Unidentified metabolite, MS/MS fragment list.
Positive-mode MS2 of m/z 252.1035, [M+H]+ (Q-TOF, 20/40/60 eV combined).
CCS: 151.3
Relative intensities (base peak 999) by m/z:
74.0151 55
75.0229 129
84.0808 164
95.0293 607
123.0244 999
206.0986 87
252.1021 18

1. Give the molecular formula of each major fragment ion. 206.0986 C12H13FNO+, 123.0244 C7H4FO+, 95.0293 C6H4F+, 84.0808 C5H10N+, 75.0229 C6H3+, 74.0151 C6H2+
2. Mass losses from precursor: CH2O2 (formic acid (or H2O + CO)) to 206.0986
3. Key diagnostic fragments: 84.0808 = tetrahydropyridinium (piperidine type)
4. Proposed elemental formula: C13H14FNO3
5. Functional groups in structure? carboxylic acid, amide, benzene ring, piperidine, aryl fluoride
6. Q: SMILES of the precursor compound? O=C(O)C1CCCCN1C(=O)c1ccc(F)cc1
7. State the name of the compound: 1-(4-fluorobenzoyl)piperidine-2-carboxylic acid
